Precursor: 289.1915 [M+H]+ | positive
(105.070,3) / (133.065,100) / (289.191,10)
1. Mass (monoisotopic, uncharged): 288.1838
2. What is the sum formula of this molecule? C17H24N2O2
3. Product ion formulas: 133.065 C9H9O+
4. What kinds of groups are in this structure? amide; benzene ring
5. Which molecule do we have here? 2-[1-(2,6-dimethylbenzoyl)azepan-4-yl]acetamide
6. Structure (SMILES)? Cc1cccc(C)c1C(=O)N1CCCC(CC(N)=O)CC1
7. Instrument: Bruker timsTOF Pro 2
8. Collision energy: 20 eV
9. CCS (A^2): 167.0
